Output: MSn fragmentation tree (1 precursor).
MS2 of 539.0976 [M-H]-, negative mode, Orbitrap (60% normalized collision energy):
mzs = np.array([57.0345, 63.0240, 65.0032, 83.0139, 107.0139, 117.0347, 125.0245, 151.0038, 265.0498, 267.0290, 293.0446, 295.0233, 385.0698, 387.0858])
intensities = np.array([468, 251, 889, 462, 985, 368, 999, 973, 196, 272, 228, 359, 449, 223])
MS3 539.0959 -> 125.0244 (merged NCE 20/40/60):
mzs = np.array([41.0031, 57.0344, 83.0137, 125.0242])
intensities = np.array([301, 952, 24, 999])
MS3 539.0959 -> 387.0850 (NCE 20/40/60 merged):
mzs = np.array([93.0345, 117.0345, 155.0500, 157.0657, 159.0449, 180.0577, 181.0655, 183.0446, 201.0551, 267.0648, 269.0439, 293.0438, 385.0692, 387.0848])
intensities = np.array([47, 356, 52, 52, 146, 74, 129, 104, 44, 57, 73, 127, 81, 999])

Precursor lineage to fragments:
C30H19O10- -(C24H14O7)-> C6H5O3-
C30H19O10- -(C7H4O4)-> C23H15O6-
{"formula": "C30H20O10", "smiles": "O=C1c2c(O)cc(O)cc2OC(c2ccc(O)cc2)C1c1c(O)cc(O)c2c(=O)cc(-c3ccc(O)cc3)oc12", "name": "Volkensiflavone"}
